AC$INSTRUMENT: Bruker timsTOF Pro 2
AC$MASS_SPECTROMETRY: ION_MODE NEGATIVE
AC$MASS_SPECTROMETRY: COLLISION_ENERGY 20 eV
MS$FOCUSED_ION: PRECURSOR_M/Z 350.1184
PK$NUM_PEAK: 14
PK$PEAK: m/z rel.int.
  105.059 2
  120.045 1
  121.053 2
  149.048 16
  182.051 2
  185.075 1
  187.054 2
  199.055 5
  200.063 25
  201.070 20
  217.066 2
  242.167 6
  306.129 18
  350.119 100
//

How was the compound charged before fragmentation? [M-H]-
What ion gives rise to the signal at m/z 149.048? C8H7NO2-
Parent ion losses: CO2 (carbon dioxide) to 306.129
MolecularFormula: C16H21N3O4S
Unsaturation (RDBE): 8
Groups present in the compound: carboxylic acid, aniline nitrogen, sulfonamide, benzene ring, pyrazole
2D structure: CCc1nn(C)c(CC)c1S(=O)(=O)N(C)c1ccc(C(=O)O)cc1
